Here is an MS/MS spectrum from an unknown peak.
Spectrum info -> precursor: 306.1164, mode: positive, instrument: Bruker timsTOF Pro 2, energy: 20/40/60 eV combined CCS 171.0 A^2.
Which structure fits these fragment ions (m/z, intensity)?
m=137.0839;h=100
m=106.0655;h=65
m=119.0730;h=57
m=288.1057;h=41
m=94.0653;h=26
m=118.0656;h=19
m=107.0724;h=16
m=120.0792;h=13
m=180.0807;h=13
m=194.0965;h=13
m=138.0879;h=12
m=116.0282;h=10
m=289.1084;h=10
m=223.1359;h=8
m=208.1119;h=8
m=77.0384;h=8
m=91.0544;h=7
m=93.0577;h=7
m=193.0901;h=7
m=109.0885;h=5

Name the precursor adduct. [M+H]+. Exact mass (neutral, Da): 305.1086. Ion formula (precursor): C16H20NO3S+. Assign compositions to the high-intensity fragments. 288.1057 C16H18NO2S+; 137.0839 C8H11NO+; 119.0730 C8H9N+; 106.0655 C7H8N+; 94.0653 C6H8N+. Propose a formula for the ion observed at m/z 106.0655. C7H8N+. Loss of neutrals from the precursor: H2O (water) to 288.1057. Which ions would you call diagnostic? 91.0544 = benzyl/tropylium, 77.0384 = phenyl. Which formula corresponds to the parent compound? C16H19NO3S. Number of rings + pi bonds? 8. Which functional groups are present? alcohol; aniline nitrogen; sulfonamide; benzene ring. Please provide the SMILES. CCc1cccc(S(=O)(=O)Nc2cccc(CCO)c2)c1.
